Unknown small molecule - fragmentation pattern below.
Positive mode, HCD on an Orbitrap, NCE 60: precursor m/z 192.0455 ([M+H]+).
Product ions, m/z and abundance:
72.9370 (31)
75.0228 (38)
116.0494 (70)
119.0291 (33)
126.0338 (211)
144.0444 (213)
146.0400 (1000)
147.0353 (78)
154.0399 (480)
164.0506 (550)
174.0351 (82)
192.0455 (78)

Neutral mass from [M+H]+: 192.0455 - 1.0073 = 191.0382 Da.
The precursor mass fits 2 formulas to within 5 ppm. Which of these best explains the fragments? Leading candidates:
C10H6FNO2 -0.2 ppm, 79%
C5H7ClFN5 +4.3 ppm, 19%
Peak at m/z 146.0400: consistent with C9H5FN+ from C10H6FNO2, impossible for C5H7ClFN5.
With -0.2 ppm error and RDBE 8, C10H6FNO2 fits the fragments better than the alternatives.
Fragment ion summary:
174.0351 C10H5FNO+, loss of water (H2O)
164.0506 C9H7FNO+, loss of carbon monoxide (CO)
146.0400 C9H5FN+, loss of formic acid (or H2O + CO) (CH2O2)
144.0444 C9H6NO+, loss of CHFO
126.0338 C9H4N+, loss of CH3FO2
Assigned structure O=C(O)c1cc(F)cc2cccnc12; molecular formula C10H6FNO2.
